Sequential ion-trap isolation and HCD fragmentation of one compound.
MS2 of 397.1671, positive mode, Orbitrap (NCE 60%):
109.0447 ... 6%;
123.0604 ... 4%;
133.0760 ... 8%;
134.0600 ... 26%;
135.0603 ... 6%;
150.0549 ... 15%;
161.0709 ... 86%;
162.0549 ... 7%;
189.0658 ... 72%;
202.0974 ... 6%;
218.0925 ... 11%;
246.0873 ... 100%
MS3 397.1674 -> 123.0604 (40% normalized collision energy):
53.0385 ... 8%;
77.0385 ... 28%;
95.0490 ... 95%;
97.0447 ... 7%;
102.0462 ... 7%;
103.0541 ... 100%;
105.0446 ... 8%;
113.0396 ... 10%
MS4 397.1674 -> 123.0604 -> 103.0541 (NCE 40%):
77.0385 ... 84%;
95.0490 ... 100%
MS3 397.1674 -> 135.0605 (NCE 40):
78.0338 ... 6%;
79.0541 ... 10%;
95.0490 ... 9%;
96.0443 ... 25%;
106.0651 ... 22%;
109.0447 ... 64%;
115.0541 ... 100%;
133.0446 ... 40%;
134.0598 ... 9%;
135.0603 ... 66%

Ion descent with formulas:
C21H22FN4O3+ -(C13H14N4O3)-> C8H8F+ -(FH)-> C8H7+
C21H22FN4O3+ -(C12H14N4O3)-> C9H8F+
adduct	[M+H]+
formula	C21H21FN4O3
smiles	CCc1c(C(=O)N2CCC2c2cccc(F)c2)cnc2c1c(=O)n(C)c(=O)n2C
